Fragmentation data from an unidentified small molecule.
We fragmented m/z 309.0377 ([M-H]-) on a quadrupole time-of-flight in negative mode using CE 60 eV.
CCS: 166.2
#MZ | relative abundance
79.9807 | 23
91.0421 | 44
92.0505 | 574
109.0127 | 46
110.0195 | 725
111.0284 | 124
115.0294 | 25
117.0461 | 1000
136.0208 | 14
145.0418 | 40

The [M-H]- assignment implies a neutral mass of 309.0377 + 1.0073 = 310.0450 Da.
There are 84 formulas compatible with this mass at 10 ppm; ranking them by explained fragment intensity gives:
C13H14N2O3S2 +1.3 ppm, 100%
C6H11F4N4O4P -1.4 ppm, 100%
C9H10F3N4O3P +2.3 ppm, 100%
C8H9F3N6O2S -3.2 ppm, 100%
Parsimony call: C13H14N2O3S2 (+1.3 ppm, RDBE 8) beats C6H11F4N4O4P, which covers the fragments equally but needs more heteroatom kinds.
Annotated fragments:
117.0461 C7H5N2-, loss of C6H8O3S2
111.0284 C6H7S-, loss of C7H6N2O3S
110.0195 C6H6S-, loss of C7H7N2O3S
109.0127 C6H5S-, loss of C7H8N2O3S
92.0505 C6H6N-, loss of C7H7NO3S2
Putative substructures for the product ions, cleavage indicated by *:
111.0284 *c1cc(C)sc1C
110.0195 *c1cc(C)sc1C
109.0127 *c1cc(C)sc1C
92.0505 *Nc1ccccc1*
The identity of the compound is Cc1cc(S(=O)(=O)Nc2ccccc2C(N)=O)c(C)s1, formula C13H14N2O3S2.
